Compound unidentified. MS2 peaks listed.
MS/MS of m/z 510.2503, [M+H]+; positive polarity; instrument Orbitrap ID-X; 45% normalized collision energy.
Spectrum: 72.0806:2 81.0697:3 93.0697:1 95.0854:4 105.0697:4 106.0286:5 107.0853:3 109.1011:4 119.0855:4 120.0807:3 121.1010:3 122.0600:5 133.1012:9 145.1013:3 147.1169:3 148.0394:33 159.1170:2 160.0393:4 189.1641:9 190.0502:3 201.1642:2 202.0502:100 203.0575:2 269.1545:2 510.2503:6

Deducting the [M+H]+ adduct from the precursor gives 510.2503 - 1.0073 = 509.2430 Da.
Mass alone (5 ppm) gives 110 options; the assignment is C29H35NO7, error +3.3 ppm, RDBE 13.
Annotated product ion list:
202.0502 C11H8NO3+, loss of C18H28O4
189.1641 C14H21+, loss of C15H15NO7
160.0393 C9H6NO2+, loss of C20H30O5
133.1012 C10H13+, loss of C19H23NO7
95.0854 C7H11+, loss of C22H25NO7
Pieces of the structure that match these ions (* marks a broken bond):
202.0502 *Cc1c(O*)cc(-c2cccnc2)oc1=O
Identified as Pyripyropene O (C29H35NO7); SMILES: CC(=O)OCC1(C)C(OC(C)=O)CCC2(C)C3Cc4c(cc(-c5cccnc5)oc4=O)OC3(C)CCC12
To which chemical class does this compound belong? Lipids and lipid-like molecules > Steroids and steroid derivatives
Which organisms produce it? Aspergillus fumigatus
